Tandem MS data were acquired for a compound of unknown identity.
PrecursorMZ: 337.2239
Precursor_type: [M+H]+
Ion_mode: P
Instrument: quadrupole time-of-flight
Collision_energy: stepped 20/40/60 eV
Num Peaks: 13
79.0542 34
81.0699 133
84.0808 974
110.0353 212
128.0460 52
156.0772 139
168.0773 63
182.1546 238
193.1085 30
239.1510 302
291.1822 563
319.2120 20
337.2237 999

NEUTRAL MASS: 336.2161
PRECURSOR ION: C17H29N4O3+
FRAGMENTS: 291.1822 C15H23N4O2+; 239.1510 C11H19N4O2+; 182.1546 C11H20NO+; 110.0353 C4H4N3O+; 84.0808 C5H10N+
NEUTRAL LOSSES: C2H6O (ethanol) to 291.1822
DIAGNOSTIC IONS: 84.0808 = tetrahydropyridinium (piperidine type)
FORMULA: C17H28N4O3
RDBE: 6
GROUPS: ester, amide, aniline nitrogen, piperidine, pyrazole
SMILES: CCOC(=O)c1cnn(C2CCN(C(=O)CCC(C)C)CC2)c1N
